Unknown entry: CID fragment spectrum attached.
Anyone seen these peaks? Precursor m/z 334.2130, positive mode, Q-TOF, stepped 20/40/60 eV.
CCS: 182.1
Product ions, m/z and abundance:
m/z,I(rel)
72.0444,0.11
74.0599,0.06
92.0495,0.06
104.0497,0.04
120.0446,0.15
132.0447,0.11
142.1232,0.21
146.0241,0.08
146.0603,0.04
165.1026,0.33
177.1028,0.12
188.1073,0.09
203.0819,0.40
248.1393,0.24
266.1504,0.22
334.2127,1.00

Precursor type [M+H]+; M(neutral) = 334.2130 - 1.0073 = 333.2057 Da.
How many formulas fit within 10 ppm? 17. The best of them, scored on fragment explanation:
C18H27N3O3 +1.4 ppm, 100%
C13H28ClN7O +4.0 ppm, 48%
C11H24FN9O2 +6.1 ppm, 48%
C14H23N9O +9.5 ppm, 58%
Evidence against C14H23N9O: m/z 266.1504 is matched only by C13H20N3O3+ from C18H27N3O3.
Most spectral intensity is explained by C18H27N3O3; it sits at +1.4 ppm with RDBE 7.
The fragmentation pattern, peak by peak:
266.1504 C13H20N3O3+, loss of C5H8
248.1393 C13H18N3O2+, loss of C5H10O
203.0819 C11H11N2O2+, loss of C7H17NO
177.1028 C10H13N2O+, loss of C8H15NO2
165.1026 C9H13N2O+, loss of C9H15NO2
142.1232 C8H16NO+, loss of C10H12N2O2
120.0446 C7H6NO+, loss of C11H22N2O2
Identity: 3-[2-(3-ethyl-3-methylmorpholin-4-yl)acetamido]-N,N-dimethylbenzamide, C18H27N3O3, structure CCC1(C)COCCN1CC(=O)Nc1cccc(C(=O)N(C)C)c1.
